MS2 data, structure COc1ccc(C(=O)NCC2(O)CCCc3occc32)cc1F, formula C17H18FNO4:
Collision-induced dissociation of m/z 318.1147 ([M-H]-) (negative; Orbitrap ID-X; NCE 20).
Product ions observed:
Medium (5 to 30%): 135.044, 182.062, 224.072, 300.104
Large (over 30%): 318.115
